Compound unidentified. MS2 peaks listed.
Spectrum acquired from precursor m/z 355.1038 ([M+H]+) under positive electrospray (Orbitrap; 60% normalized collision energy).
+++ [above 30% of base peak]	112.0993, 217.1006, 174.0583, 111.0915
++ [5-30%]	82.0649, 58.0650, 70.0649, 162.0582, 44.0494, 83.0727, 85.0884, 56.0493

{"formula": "C12H17F3N4O3S", "smiles": "O=S(=O)(C1CC1)N1CCCN(Cc2nnc(C(F)(F)F)o2)CC1"}
